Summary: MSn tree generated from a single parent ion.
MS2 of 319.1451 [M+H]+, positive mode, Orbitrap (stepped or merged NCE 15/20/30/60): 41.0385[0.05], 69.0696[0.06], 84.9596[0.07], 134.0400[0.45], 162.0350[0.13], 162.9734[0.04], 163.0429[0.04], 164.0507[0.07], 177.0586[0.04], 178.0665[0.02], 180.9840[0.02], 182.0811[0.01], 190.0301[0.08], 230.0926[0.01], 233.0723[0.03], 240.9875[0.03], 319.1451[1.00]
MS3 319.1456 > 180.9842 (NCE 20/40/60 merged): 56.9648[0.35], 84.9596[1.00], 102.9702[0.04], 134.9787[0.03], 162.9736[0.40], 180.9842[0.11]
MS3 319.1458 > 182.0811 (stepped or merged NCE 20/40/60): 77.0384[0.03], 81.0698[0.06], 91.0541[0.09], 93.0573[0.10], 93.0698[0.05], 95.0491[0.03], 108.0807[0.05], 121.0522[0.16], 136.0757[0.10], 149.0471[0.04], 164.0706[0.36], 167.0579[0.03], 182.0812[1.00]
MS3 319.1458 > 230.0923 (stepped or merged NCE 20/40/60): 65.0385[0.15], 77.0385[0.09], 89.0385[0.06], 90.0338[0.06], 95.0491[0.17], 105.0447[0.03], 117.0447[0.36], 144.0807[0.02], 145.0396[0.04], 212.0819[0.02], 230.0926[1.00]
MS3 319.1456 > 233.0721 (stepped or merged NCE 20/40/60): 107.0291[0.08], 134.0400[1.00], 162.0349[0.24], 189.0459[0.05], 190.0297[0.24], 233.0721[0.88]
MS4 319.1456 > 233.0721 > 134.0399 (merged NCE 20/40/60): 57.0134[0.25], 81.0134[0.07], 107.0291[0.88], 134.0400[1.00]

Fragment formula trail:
C17H20FN2O3+ -(C5H10O)-> C12H10FN2O2+ -(C4H5NO2)-> C8H5FN+
{"formula": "C17H19FN2O3", "smiles": "CCC1(C)COCCN1C(=O)c1cc(=O)[nH]c2ccc(F)cc12"}
